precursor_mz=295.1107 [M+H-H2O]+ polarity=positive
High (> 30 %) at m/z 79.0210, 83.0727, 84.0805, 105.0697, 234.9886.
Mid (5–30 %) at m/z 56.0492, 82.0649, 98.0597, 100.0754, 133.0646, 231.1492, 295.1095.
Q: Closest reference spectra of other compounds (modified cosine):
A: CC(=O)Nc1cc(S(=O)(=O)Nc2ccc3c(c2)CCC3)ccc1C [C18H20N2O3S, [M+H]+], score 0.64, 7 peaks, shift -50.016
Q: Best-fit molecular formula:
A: C14H20N2O4S
Q: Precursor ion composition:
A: C14H19N2O3S+
Q: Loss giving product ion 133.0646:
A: C5H10N2O2S
Q: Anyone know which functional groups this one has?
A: carboxylic acid, sulfonamide, benzene ring, piperidine
Q: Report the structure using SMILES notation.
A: O=C(O)c1cccc(CCNS(=O)(=O)N2CCCCC2)c1
Q: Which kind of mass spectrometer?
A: Orbitrap ID-X, MSn scans merged into one pseudo-MS2
Q: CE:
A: merged NCE 20/30/40/60
